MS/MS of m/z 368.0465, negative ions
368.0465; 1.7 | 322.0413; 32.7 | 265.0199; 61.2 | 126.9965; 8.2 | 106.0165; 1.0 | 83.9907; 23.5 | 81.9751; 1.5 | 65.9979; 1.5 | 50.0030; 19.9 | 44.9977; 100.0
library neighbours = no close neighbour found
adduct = [M+HCOO]-
formula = C14H14ClN3O2S
name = N4-[2-(4-CHLOROPHENYL)ETHYL]-N2-METHYL-1,3-THIAZOLE-2,4-DICARBOXAMIDE
smiles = CNC(=O)c1nc(C(=O)NCCc2ccc(Cl)cc2)cs1
instrument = Orbitrap ID-X
collision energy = stepped or merged NCE 15/20/60
